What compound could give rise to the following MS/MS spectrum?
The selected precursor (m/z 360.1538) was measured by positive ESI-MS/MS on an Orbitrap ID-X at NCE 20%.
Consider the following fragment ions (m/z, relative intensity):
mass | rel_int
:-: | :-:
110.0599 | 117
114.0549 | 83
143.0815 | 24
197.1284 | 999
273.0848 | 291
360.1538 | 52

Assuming [M+H]+, subtracting the adduct gives 360.1538 - 1.0073 = 359.1465 Da for the neutral.
Filtering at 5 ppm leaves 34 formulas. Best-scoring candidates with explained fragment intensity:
C12H22N7O4P -1.6 ppm, 100%
C16H20F3N3O3 +2.4 ppm, 100%
C14H17N9O3 +3.0 ppm, 100%
C14H25N5O2S2 +4.3 ppm, 100%
Fragment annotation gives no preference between C16H20F3N3O3 and C14H17N9O3; C16H20F3N3O3 is the formula (+2.4 ppm, RDBE 7).
Fragment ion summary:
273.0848 C12H12F3N2O2+, loss of morpholine (C4H9NO)
197.1284 C10H17N2O2+, loss of C6H4F3NO
114.0549 C5H8NO2+, loss of C11H13F3N2O
110.0599 C6H8NO+, loss of C10H13F3N2O2
Everything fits C1CC(COc2cccc(C(F)(F)F)n2)CN1C(=O)N1CCOCC1, a C16H20F3N3O3 molecule.
